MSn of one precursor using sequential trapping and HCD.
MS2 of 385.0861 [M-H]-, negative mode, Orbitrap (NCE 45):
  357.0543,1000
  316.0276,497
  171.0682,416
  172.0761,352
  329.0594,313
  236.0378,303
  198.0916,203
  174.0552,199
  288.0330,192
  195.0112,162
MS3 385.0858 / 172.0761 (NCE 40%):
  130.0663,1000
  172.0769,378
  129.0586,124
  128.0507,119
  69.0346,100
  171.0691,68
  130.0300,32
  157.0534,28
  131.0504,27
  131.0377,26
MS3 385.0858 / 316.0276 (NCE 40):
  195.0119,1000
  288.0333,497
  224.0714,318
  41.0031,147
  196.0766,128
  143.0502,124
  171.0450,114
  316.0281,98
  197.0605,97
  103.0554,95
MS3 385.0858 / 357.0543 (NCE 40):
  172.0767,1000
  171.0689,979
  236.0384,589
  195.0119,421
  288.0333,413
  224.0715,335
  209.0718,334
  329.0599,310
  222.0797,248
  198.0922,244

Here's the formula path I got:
C19H17N2O5S-, minus C8H7NO4S gives C11H10NO-
C19H17N2O5S-, minus C2H4 gives C17H13N2O5S-
formula: C19H18N2O5S
name: N-(2,3-DIHYDRO-1,4-BENZODIOXIN-6-YL)-4-(3,5-DIMETHYL-1,2-OXAZOL-4-YL)BENZENE-1-SULFONAMIDE
smiles: Cc1noc(C)c1-c1ccc(S(=O)(=O)Nc2ccc3c(c2)OCCO3)cc1
